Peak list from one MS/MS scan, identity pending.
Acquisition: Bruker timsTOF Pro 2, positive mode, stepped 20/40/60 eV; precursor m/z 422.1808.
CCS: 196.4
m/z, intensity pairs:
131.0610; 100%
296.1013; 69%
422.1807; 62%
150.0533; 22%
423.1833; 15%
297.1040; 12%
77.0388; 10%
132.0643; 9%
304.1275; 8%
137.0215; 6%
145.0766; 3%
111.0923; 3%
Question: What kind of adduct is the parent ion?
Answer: [M+H]+
Question: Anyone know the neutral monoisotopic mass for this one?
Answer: 421.1726
Question: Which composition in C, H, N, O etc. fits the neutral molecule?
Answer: C20H22F3N5O2
Question: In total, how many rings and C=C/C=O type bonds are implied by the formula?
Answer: 11
Question: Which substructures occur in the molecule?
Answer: amide, tertiary amine, nitrile, benzene ring, pyrrolidine, trifluoromethyl
Question: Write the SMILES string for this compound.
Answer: CCN(CCC#N)C(=O)CN1CCC(c2nc(-c3ccccc3)no2)(C(F)(F)F)C1
